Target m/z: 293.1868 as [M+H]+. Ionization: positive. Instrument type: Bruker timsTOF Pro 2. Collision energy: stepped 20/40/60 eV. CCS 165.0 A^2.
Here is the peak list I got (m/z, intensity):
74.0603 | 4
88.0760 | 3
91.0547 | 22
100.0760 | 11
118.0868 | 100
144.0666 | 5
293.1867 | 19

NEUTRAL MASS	292.1787
FORMULA	C16H24N2O3
DIAGNOSTIC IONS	100.0760 = methylene-morpholinium, 91.0547 = benzyl/tropylium
GROUPS	alcohol; urea; benzene ring; morpholine
SMILES	c1(C(CC)CNC(=O)N2CCOC(CO)C2)ccccc1
